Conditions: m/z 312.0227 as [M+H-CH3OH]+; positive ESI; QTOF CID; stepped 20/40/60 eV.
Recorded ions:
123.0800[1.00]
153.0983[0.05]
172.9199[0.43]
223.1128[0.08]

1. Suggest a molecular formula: C14H18BrNO4
2. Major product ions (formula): 123.0800 C8H11O+
3. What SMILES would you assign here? COC(=O)C1CCCCC1(C)NC(=O)c1occc1Br
